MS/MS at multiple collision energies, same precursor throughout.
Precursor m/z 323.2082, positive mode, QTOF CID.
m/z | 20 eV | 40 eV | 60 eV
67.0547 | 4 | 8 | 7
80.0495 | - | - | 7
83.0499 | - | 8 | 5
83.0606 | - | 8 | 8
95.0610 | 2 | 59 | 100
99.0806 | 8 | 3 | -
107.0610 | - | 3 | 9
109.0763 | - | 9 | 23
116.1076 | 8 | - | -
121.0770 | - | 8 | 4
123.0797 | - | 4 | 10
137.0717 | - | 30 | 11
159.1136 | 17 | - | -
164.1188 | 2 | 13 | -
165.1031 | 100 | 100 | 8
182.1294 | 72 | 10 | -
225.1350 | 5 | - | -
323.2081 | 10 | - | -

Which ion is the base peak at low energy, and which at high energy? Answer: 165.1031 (C9H13N2O+) and 95.0610 (C5H7N2+), respectively.
Ion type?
[M+H]+
Key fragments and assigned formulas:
182.1294 C9H16N3O+, 165.1031 C9H13N2O+, 164.1188 C9H14N3+, 159.1136 C7H15N2O2+, 137.0717 C7H9N2O+, 109.0763 C6H9N2+, 95.0610 C5H7N2+
Determine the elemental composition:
C16H26N4O3
Library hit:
3-(1-cyclopropyl-2-methoxyethyl)-1-[(2R,3S)-2-(1-methyl-1H-pyrazol-4-yl)oxan-3-yl]urea
SMILES:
COCC(NC(=O)NC1CCCOC1c1cnn(C)c1)C1CC1
